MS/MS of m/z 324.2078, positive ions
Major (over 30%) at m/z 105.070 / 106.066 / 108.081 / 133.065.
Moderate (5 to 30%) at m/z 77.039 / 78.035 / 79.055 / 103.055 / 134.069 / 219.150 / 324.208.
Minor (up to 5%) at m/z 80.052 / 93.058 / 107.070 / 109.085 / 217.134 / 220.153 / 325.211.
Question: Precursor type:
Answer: [M+H]+
Question: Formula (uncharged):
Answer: C20H25N3O
Question: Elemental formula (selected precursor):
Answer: C20H26N3O+
Question: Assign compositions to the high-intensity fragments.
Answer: 219.150 C13H19N2O+; 133.065 C9H9O+; 108.081 C7H10N+; 106.066 C7H8N+; 105.070 C8H9+; 79.055 C6H7+; 78.035 C5H4N+; 77.039 C6H5+
Question: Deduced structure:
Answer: Cc1ccc(C(=O)N2CCN(C(C)c3cccnc3)CC2)cc1C
Question: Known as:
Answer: 1-(3,4-dimethylbenzoyl)-4-[1-(pyridin-3-yl)ethyl]piperazine
Question: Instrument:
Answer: Bruker timsTOF Pro 2
Question: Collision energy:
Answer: stepped 20/40/60 eV
Question: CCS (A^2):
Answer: 186.6
